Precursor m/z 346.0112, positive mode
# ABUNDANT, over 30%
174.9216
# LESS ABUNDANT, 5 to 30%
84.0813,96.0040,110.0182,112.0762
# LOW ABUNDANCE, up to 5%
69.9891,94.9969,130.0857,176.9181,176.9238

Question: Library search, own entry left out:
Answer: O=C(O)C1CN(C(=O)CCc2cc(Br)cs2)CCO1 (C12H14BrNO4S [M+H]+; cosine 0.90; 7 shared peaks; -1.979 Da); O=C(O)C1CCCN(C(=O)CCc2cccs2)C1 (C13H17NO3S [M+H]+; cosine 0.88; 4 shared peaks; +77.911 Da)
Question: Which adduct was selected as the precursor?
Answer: [M+H]+
Question: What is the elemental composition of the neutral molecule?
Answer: C13H16BrNO3S
Question: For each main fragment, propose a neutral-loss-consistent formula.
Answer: 174.9216 C5H4BrS+, 96.0040 C5H4S+, 84.0813 C5H10N+
Question: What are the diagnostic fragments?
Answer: 84.0813 = tetrahydropyridinium (piperidine type)
Question: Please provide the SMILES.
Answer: C(CC(=O)N1CCCC(C(=O)O)C1)c1cc(Br)cs1
Question: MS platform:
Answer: Bruker timsTOF Pro 2
Question: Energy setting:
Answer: 60 eV
Question: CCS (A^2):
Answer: 157.3
